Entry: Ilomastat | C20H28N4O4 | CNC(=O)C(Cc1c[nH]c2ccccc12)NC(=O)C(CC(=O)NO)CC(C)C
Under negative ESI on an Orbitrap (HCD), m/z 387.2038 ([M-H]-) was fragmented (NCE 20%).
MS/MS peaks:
154.087 55
170.082 4
216.114 10
225.124 5
354.181 33
387.202 100
